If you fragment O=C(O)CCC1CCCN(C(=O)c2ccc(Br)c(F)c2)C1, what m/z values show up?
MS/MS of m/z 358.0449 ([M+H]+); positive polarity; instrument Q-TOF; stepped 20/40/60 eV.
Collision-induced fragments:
358.045:9; 340.034:9; 200.935:100; 172.941:27; 94.022:3
